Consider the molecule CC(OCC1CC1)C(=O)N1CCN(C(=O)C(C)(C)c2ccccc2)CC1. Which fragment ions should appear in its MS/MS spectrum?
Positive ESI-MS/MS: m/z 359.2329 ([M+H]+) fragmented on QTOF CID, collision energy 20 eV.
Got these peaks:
359.2332 36 C21H31N2O3+
305.1864 100 C17H25N2O3+
259.1815 3 C16H23N2O+
233.1643 3 C14H21N2O+
219.1023 3
213.1605 30 C11H21N2O2+
173.1327 7
159.1136 34 C7H15N2O2+
141.1030 5 C7H13N2O+
119.0859 69 C9H11+
91.0547 2
Ion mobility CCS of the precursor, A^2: 191.3
